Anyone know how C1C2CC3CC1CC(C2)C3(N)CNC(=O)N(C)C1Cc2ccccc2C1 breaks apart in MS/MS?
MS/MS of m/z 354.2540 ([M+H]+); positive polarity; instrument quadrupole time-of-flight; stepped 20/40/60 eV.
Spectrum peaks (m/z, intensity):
small, <5%: 190.1235 [C12H16NO+], 207.1502 [C12H19N2O+]
medium, 5-30%: 91.0553 [C7H7+], 115.0552 [C9H7+], 148.1130 [C10H14N+], 174.0923 [C11H12NO+]
large, >30%: 117.0711 [C9H9+], 337.2288 [C22H29N2O+], 354.2546 [C22H32N3O+]
